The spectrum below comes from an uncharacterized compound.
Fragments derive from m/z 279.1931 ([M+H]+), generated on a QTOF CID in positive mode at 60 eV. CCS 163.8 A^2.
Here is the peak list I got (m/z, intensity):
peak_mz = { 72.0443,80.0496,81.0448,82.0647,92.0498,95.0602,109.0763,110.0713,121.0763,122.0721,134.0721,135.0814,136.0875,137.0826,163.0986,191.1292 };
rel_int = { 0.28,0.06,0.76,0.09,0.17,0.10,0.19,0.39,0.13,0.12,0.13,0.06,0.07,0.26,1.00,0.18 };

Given [M+H]+, one obtains M = 279.1931 - 1.0073 = 278.1858 Da.
10 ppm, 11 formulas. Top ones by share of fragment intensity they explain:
C13H22N6O +1.1 ppm, 100%
C10H23FN6O2 -3.0 ppm, 11%
C11H27N4O2P -4.8 ppm, 9%
C12H26N2O5 +5.9 ppm, 43%
C17H26O3 -8.5 ppm, 10%
Of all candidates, C13H22N6O explains the product ions best (+1.1 ppm, RDBE 6).
Key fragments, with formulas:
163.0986 C8H11N4+, loss of C5H12N2O
137.0826 C6H9N4+, loss of C7H14N2O
110.0713 C5H8N3+, loss of C8H15N3O
81.0448 C4H5N2+, loss of C9H18N4O
72.0443 C3H6NO+, loss of C10H17N5
For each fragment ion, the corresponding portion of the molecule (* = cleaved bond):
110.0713 *c1nnc(C)c(C)n1
72.0443 *C(=O)N(C)C
The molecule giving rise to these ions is Cc1nnc(N2CCCC(NC(=O)N(C)C)C2)nc1C (C13H22N6O).
Record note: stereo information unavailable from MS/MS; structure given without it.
